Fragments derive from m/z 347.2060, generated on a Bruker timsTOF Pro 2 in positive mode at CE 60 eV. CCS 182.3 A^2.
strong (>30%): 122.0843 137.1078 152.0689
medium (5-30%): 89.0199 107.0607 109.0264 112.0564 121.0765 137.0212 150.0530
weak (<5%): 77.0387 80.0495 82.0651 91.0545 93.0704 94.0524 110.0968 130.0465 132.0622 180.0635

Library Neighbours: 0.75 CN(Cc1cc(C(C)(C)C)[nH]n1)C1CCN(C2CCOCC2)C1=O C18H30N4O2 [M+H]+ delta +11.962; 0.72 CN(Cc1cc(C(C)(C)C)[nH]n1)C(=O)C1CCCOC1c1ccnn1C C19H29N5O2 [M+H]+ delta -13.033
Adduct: [M+H]+
Neutral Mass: 346.1980
Formula: C16H25F3N4O
Fragments: 152.0689 C6H9F3N+; 150.0530 C6H7F3N+; 137.1078 C8H13N2+; 137.0212 C5H4F3O+; 122.0843 C7H10N2+; 121.0765 C7H9N2+; 109.0264 C4H4F3+; 107.0607 C6H7N2+
Smiles: CN1CC(C(=O)N(C)Cc2cc(C(C)(C)C)[nH]n2)C(C(F)(F)F)C1
